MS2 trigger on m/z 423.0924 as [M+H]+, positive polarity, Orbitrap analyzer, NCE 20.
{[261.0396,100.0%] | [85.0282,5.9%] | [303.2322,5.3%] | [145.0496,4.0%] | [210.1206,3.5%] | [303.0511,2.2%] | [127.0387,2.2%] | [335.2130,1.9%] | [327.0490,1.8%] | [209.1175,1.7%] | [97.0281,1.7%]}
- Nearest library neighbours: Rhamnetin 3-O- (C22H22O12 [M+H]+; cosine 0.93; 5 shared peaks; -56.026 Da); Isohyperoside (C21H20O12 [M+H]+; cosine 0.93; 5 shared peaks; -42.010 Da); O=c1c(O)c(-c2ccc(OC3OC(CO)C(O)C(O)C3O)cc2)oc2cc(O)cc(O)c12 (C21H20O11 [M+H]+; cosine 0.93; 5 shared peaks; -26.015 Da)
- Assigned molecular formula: C19H18O11
- Identify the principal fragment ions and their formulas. 261.0396 C13H9O6+; 145.0496 C6H9O4+; 85.0282 C4H5O2+
- Determine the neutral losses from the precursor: C6H10O5 (an anhydrohexose) to 261.0396
- Can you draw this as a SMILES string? C1(O)C(Oc2cc(O)c3c(=O)c4c(O)ccc(O)c4oc3c2)OC(CO)C(O)C1O
